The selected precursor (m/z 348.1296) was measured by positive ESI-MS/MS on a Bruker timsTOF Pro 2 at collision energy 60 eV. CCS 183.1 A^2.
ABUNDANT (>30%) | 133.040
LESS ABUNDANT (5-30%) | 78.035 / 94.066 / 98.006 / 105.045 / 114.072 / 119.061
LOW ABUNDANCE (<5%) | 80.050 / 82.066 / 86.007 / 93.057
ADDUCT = [M+H]+
FORMULA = C16H18FN5OS
SMILES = Cn1cc(C#N)cc1C(=O)NCC1CC(F)CN1Cc1nccs1
